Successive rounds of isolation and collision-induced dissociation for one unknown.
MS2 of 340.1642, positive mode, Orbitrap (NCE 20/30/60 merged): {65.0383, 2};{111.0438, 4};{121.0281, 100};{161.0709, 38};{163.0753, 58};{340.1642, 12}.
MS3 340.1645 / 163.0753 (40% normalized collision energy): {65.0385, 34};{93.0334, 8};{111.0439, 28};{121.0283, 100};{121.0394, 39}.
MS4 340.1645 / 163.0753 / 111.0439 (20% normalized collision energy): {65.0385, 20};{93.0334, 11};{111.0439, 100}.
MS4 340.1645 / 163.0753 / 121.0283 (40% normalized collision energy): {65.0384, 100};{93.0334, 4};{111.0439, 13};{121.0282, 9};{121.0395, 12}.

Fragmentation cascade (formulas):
C19H22N3O3+, minus C9H11N3O gives C10H11O2+, minus C4H4 gives C6H7O2+
C19H22N3O3+, minus C9H11N3O gives C10H11O2+, minus C3H6 gives C7H5O2+
Ion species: [M+H]+. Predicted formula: C19H21N3O3. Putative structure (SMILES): CC(C)Oc1ccc(C(=O)NCc2cc(-c3ccco3)n(C)n2)cc1.
